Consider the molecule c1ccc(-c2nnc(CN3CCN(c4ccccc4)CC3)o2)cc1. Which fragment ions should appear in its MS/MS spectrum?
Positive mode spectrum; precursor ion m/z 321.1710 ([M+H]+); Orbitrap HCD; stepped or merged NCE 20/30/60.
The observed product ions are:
42.034  0.03
70.065  0.48
104.049  0.08
132.081  0.30
160.100  0.09
175.123  1.00
321.170  0.15
